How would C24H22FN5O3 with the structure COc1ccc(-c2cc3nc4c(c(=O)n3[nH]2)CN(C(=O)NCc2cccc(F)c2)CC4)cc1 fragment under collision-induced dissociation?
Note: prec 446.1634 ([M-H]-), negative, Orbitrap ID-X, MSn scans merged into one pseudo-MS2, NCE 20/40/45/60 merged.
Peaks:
Major (> 30 %): m/z 295.120; 280.096
Moderate (5–30 %): m/z 446.162; 279.089; 266.093; 251.083; 251.070; 223.088; 222.056; 210.056; 118.030; 117.035
